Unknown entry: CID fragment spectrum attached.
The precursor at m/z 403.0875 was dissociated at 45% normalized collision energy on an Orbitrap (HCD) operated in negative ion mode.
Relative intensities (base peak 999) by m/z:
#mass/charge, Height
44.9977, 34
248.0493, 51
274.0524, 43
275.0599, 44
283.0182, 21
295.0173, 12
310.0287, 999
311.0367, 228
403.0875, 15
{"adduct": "[M-H]-", "formula": "C21H14ClFN6", "groups": "aniline nitrogen; nitrile; benzene ring; pyridine; aryl fluoride; aryl chloride", "smiles": "N#Cc1cnc2cnc(NCc3cccnc3)cc2c1Nc1ccc(F)c(Cl)c1", "name": "Tpl2 Kinase Inhibitor"}
